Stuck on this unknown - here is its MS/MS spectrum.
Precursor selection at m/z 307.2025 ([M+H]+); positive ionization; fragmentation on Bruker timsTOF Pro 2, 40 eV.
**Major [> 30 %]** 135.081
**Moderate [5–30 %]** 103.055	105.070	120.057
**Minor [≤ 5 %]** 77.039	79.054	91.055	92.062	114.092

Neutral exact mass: 306.1943
Parent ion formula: C17H27N2O3+
Fragment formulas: 135.081 C9H11O+, 120.057 C8H8O+, 105.070 C8H9+, 103.055 C8H7+, 79.054 C6H7+
Can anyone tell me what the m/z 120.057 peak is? C8H8O+
What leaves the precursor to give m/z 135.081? C8H16N2O2
Which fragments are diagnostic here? 91.055 = benzyl/tropylium; 77.039 = phenyl
Empirical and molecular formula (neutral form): C17H26N2O3
From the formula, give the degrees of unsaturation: 6
Predicted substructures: amide; methoxy; tertiary amine; benzene ring; pyrrolidine
Deduced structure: CNC(=O)C1(COC)CCCN1Cc1ccc(C)c(OC)c1
